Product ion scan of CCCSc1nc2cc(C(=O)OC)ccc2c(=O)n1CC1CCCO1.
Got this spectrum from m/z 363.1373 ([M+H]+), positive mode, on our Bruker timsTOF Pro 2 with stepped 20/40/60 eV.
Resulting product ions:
  mz: 85.0649, ab: 8, label: C5H9O+
  mz: 164.0171, ab: 4
  mz: 176.9887, ab: 6
  mz: 192.0118, ab: 4
  mz: 220.0070, ab: 74, label: C10H6NO3S+
  mz: 222.0053, ab: 5
  mz: 237.0335, ab: 59
  mz: 239.0312, ab: 4
  mz: 279.0802, ab: 41, label: C13H15N2O3S+
  mz: 281.0775, ab: 3, label: C16H13N2OS+
  mz: 321.0905, ab: 10, label: C15H17N2O4S+
  mz: 363.1378, ab: 100, label: C18H23N2O4S+
